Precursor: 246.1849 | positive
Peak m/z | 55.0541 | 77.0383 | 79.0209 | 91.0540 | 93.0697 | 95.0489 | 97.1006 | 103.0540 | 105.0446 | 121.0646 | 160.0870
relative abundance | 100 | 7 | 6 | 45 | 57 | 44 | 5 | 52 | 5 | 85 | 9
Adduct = [M+H-H2O]+
Neutral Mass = 263.1885
Formula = C16H25NO2
Rdbe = 5
Smiles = NCCC(O)c1cccc(OCC2CCCCC2)c1
Name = Emixustat
Instrument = Orbitrap ID-X
Collision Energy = NCE 60
